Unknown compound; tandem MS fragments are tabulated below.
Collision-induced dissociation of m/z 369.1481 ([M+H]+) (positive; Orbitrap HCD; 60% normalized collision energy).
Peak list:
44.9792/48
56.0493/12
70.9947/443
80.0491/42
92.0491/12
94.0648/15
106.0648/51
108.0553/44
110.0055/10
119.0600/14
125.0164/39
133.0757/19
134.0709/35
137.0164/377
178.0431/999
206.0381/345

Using [M+H]+, the arithmetic 369.1481 - 1.0073 gives 368.1408 Da for M.
My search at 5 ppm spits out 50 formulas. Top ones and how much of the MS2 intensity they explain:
C13H20F4N6S +0.5 ppm, 86%
C18H20N6OS -3.0 ppm, 100%
C12H19F3N6O4 -3.2 ppm, 63%
C11H25N6O4PS +3.4 ppm, 60%
Taking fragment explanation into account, C18H20N6OS ranks highest (-3.0 ppm; RDBE 12).
Product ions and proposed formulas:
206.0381 C9H8N3OS+, loss of C9H13N3
178.0431 C8H8N3S+, loss of C10H13N3O
137.0164 C6H5N2S+, loss of C12H16N4O
134.0709 C7H8N3+, loss of C11H13N3OS
125.0164 C5H5N2S+, loss of C13H16N4O
106.0648 C7H8N+, loss of C11H13N5OS
80.0491 C5H6N+, loss of C13H15N5OS
Fragments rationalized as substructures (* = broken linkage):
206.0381 *C(=O)c1sc(-c2cnn(C)c2)nc1C
178.0431 *c1sc(-c2cnn(C)c2)nc1C
106.0648 *CC(*)c1cccnc1
80.0491 *c1cccnc1
Assigned: 1-[4-methyl-2-(1-methyl-1H-pyrazol-4-yl)-1,3-thiazole-5-carbonyl]-2-(pyridin-3-yl)piperazine / C18H20N6OS / n1(C)cc(-c2nc(C)c(C(=O)N3CCNCC3c3cccnc3)s2)cn1
